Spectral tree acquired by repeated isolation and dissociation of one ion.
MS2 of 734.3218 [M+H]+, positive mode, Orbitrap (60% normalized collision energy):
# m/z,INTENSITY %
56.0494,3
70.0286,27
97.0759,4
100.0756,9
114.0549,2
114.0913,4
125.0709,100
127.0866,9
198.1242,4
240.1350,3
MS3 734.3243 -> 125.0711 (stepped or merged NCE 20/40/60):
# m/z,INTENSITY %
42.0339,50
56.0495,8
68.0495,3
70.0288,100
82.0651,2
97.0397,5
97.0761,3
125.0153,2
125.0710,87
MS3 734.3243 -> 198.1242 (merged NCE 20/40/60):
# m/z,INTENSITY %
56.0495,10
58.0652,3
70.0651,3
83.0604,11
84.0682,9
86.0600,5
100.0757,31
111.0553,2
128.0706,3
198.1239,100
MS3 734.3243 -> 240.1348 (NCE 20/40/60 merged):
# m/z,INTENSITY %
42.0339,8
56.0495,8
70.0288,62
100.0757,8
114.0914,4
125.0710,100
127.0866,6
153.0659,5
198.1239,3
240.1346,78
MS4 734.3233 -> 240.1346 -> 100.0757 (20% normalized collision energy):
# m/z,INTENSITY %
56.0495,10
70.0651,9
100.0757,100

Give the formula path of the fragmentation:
C40H50Cl2N5O4+ -(C34H41Cl2N3O3)-> C6H9N2O+
C40H50Cl2N5O4+ -(C31H34Cl2N2O2)-> C9H16N3O2+
C40H50Cl2N5O4+ -(C29H32Cl2N2O)-> C11H18N3O3+ -(C6H8N2O2)-> C5H10NO+
formula	C40H49Cl2N5O4
smiles	CCOc1cc(C(C)(C)C)ccc1C1=NC(C)(c2ccc(Cl)cc2)C(C)(c2ccc(Cl)cc2)N1C(=O)N1CCN(CC(=O)N2CCOCC2)CC1
